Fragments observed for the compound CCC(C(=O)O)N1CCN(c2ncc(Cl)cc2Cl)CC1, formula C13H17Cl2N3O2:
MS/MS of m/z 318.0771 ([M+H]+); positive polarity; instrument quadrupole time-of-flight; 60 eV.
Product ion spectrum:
84.0815 16
109.9800 29
111.9958 13
145.9564 100
153.0221 34
161.9878 13
162.9830 37
186.9827 32
188.9987 57
199.9913 12
213.9945 12
215.0148 18
